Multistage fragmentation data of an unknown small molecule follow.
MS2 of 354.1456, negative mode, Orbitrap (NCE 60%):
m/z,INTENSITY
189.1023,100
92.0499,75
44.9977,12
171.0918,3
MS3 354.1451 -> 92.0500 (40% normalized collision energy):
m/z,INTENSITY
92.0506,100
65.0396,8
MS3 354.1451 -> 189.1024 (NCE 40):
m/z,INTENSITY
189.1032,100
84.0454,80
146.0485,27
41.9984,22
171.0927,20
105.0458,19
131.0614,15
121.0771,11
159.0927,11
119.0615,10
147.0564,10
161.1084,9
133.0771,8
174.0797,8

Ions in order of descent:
C19H20N3O4- -(C13H14N2O4)-> C6H6N-
C19H20N3O4- -(C8H7NO3)-> C11H13N2O-
Q: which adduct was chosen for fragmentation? [M+HCOO]-
Deduce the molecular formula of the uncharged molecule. C18H19N3O2
Molecular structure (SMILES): Cc1ccc(NC(=O)Nc2ccccc2)cc1N1CCCC1=O
